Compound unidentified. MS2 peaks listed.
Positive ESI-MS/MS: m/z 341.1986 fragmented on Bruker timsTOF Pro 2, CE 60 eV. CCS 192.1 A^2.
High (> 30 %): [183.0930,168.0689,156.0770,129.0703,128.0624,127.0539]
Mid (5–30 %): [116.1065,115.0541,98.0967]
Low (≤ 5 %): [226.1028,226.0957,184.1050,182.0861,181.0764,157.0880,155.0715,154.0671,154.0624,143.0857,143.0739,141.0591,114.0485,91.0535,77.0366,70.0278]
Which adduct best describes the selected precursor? [M+H]+
Calculated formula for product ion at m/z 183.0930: C12H11N2+
Assign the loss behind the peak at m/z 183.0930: C7H14N2O2
Predicted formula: C19H24N4O2
Assigned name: 2,3-dimethyl-N-{1-[4-(pyrimidin-5-yl)phenyl]ethyl}morpholine-4-carboxamide
What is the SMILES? CC(NC(=O)N1CCOC(C)C1C)c1ccc(-c2cncnc2)cc1
